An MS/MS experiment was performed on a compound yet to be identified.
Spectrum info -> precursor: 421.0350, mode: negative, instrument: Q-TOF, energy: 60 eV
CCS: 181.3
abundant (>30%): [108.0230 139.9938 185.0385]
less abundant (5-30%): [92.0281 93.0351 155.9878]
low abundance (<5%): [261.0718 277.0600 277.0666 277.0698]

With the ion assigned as [M+HCOO]-, the free molecule has mass 421.0350 - 44.9982 = 376.0368.
Taking C14H14F2N2O4S2 from the 200 candidates at 10 ppm (+1.3 ppm error, RDBE 8).
With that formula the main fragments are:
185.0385 C7H9N2O2S-, loss of C8H6F2O4S
139.9938 C6H4O2S-, loss of C9H11F2N2O4S
Identified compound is 4-difluoromethanesulfonyl-N-methyl-N-[(pyridin-3-yl)methyl]benzene-1-sulfonamide; C14H14F2N2O4S2; CN(Cc1cccnc1)S(=O)(=O)c1ccc(S(=O)(=O)C(F)F)cc1
